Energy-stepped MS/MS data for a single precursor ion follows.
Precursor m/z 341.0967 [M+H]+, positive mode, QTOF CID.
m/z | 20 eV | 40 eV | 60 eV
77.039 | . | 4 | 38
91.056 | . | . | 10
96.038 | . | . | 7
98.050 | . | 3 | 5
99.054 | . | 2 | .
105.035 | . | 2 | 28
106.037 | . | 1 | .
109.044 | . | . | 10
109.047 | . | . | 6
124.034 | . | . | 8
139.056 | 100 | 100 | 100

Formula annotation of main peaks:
139.056 C8H8FO+, 77.039 C6H5+
MolecularFormula:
C15H17FN2O4S
Compound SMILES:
COc1ccc(CS(=O)C(C)C(=O)Nc2cc(C)no2)cc1F
